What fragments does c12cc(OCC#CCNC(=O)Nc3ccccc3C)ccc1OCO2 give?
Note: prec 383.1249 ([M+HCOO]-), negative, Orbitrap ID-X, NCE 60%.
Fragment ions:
41.9983/2 (CNO-)|44.9979/100 (CHO2-)|66.0347/25 (C4H4N-)|93.0346/3 (C6H5O-)|106.0662/4 (C7H8N-)|108.0218/34 (C6H4O2-)|109.0295/22 (C6H5O2-)|130.0663/10 (C9H8N-)|
137.0245/28 (C7H5O3-)
